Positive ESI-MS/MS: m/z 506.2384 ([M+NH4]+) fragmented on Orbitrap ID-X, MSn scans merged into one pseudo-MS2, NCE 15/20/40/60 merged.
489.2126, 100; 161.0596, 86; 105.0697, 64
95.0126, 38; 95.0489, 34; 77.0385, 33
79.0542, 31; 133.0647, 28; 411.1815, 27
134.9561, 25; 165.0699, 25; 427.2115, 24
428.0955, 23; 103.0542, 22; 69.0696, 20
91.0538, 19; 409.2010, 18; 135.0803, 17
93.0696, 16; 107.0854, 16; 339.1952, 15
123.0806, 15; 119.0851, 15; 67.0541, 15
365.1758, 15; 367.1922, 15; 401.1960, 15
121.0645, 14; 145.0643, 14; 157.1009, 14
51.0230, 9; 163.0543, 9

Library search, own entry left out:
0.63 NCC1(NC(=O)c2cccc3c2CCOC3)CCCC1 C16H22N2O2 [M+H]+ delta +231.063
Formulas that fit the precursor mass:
C26H32O9 (-0.1 ppm), C18H33F5O9 (+0.2 ppm), C15H35Cl2N10O2P (-2.7 ppm), C19H37FN2O7S2 (+4.0 ppm); 140 CHNOPSFCl formulas within 5 ppm
Elemental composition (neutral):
C26H32O9
What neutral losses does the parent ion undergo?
H3N (ammonia from the adduct) to 489.2126
Natural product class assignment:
Terpenoids; Triterpenoids; Limonoids
Predicted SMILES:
CC1(C)OC(=O)CC(O)C2(C)C1CC(=O)C1(C)C2C(O)CC2(C)C(c3ccoc3)OC(=O)C3OC321
Organisms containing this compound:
Clausena excavata
